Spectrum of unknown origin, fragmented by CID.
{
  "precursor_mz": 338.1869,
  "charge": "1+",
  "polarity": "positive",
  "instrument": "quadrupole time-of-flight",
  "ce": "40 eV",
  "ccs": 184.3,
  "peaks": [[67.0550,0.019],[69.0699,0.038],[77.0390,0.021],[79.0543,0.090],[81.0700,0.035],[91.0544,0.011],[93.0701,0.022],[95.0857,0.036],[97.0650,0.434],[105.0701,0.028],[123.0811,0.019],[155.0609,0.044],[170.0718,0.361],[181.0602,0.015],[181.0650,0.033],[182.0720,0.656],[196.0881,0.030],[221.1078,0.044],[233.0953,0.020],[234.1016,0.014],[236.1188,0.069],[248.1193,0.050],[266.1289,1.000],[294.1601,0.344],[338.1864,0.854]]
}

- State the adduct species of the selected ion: [M+H]+
- Anyone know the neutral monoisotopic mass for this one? 337.1790
- Elemental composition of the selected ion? C20H24N3O2+
- Peak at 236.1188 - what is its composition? C15H14N3+
- m/z 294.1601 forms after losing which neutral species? C2H4O
- What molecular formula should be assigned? C20H23N3O2
- Which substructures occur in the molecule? alcohol, aniline nitrogen, nitrile, benzene ring, pyridine, piperidine
- Give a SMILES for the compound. CCOC1CC(O)C12CCN(c1c(C#N)cnc3ccccc13)CC2
- Compound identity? 4-{1-ethoxy-3-hydroxy-7-azaspiro[3.5]nonan-7-yl}quinoline-3-carbonitrile
